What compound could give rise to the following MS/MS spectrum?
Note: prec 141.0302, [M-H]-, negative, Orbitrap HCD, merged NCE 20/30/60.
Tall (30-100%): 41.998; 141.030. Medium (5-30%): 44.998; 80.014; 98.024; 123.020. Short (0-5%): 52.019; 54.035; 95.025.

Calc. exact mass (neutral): 142.0378
Which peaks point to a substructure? 41.998 = cyanate
Anyone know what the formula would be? C5H6N2O3
RDBE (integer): 4
Class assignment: Pyrimidines and pyrimidine derivatives
Which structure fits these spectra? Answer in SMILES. O=c1[nH]cc(CO)c(=O)[nH]1
Structure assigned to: 5-Hydroxymethyluracil
